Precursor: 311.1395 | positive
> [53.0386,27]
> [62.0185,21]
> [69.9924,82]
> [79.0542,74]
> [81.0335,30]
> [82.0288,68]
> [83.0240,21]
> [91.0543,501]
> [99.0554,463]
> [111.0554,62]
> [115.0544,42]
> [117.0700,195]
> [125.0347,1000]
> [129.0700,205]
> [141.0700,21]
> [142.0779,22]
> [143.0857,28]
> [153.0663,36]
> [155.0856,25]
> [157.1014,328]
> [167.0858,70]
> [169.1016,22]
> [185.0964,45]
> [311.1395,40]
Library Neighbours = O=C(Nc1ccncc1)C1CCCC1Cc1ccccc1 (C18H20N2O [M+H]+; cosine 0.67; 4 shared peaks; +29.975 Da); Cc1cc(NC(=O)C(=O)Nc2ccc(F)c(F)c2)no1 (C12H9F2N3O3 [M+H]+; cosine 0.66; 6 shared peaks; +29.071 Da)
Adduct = [M+H]+
Neutral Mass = 310.1317
Candidate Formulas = C18H18N2O3 (+1.6 ppm), C10H19F5N2O3 (+2.1 ppm), C6H18F4N8S (+3.5 ppm), C14H22F3O2P (+4.1 ppm), C17H23ClO3 (-4.3 ppm); 21 CHNOPSFCl formulas within 5 ppm
Formula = C18H18N2O3
Smiles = Cc1cc(N2C(=O)C3CCC(c4ccccc4)CC3C2=O)no1
Instrument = Orbitrap ID-X
Collision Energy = 45% (normalized)
